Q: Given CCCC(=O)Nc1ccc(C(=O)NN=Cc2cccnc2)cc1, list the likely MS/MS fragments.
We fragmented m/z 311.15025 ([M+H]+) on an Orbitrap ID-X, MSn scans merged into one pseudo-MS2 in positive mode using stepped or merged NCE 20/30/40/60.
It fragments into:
large (> 30 %): [105.04440; 120.04414; 190.08616; 241.10849; 311.15039]
medium (5–30 %): [65.03847; 92.04932]
small (≤ 5 %): [51.02287; 78.03357; 94.06485; 121.02816; 293.13994]
